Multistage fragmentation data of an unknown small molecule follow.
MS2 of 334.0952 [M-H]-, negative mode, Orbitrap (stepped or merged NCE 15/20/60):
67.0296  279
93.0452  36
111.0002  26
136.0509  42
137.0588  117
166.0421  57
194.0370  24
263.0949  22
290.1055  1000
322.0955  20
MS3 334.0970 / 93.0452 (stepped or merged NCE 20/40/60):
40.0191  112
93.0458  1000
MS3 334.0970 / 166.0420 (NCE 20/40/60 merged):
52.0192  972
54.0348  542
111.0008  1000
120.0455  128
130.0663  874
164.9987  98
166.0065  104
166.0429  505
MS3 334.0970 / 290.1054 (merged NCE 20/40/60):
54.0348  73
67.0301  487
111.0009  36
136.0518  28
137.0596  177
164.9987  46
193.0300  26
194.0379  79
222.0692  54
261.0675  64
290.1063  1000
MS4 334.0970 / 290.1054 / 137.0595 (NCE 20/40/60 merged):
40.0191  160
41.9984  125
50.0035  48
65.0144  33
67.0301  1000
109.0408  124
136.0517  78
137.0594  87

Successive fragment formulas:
C16H17ClN3O3-, minus C11H12ClNO3 gives C5H5N2-
C16H17ClN3O3-, minus C7H8N2O3 gives C9H9ClN-
C16H17ClN3O3-, minus CO2 gives C15H17ClN3O-, minus C9H10Cl gives C6H7N3O-
Q: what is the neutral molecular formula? C16H18ClN3O3
Please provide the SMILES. CCC(NC(=O)C(C)n1cccn1)(C(=O)O)c1ccc(Cl)cc1
